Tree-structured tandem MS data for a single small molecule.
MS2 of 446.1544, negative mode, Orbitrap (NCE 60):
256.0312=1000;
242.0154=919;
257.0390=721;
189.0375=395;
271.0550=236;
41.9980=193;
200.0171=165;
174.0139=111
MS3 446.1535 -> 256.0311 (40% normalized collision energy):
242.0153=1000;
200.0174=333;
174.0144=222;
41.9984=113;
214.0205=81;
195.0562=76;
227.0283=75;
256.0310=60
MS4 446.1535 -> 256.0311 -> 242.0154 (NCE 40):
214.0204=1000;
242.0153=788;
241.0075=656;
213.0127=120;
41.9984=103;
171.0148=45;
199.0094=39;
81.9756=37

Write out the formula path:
C25H24N3O3S- -(C12H16NO)-> C13H8N2O2S- -(CH2)-> C12H6N2O2S-
Which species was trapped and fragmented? [M-H]-
Which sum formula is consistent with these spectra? C25H25N3O3S
Structural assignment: CCc1cccc(CC)c1NC(=O)Cn1cnc2scc(-c3ccc(OC)cc3)c2c1=O
